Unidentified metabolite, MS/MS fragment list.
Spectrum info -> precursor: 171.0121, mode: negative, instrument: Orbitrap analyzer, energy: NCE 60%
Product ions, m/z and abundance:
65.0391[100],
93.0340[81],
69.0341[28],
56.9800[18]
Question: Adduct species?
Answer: [M-H]-
Question: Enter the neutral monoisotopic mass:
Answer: 172.0194
Question: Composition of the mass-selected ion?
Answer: C7H7O3S-
Question: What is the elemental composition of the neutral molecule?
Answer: C7H8O3S
Question: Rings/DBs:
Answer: 4
Question: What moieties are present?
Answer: carboxylic acid, alcohol, thiophene
Question: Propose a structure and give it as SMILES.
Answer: Cc1ccc(C(O)C(=O)O)s1
